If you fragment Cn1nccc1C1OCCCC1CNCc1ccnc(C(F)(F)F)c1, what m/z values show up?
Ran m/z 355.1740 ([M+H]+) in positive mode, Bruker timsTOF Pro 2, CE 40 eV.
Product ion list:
Product m/z  Abundance    ion
--------------------------------------
83.0605      45           C4H7N2+
94.0656      22           C6H8N+
95.0610      106
121.0764     59           C7H9N2+
122.0841     22           C7H10N2+
148.0380     39           C6H5F3N+
149.1079     56
160.0376     492          C7H5F3N+
167.1186     999          C9H15N2O+
169.0579     30
176.0563     151          C7H7F3N2+
179.1177     35           C10H15N2O+
189.0640     749          C8H8F3N2+
Collision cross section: 170.6
